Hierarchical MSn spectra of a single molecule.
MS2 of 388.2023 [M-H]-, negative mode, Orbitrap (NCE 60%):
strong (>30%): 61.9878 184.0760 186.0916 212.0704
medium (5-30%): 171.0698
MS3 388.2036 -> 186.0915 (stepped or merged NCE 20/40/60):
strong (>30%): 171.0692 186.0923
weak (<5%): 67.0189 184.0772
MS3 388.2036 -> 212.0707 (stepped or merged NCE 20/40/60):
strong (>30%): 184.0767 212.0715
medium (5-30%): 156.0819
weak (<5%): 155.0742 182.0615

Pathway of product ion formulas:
C24H26N3O2- -(C12H14N2O)-> C12H12NO-
C24H26N3O2- -(C11H16N2)-> C13H10NO2-
{"formula": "C24H27N3O2", "smiles": "Cc1ccc2cc(CCC(=O)NCCN3CCc4ccccc4C3)c(=O)[nH]c2c1", "name": "3-(2-HYDROXY-7-METHYLQUINOLIN-3-YL)-N-[2-(1,2,3,4-TETRAHYDROISOQUINOLIN-2-YL)ETHYL]PROPANAMIDE"}
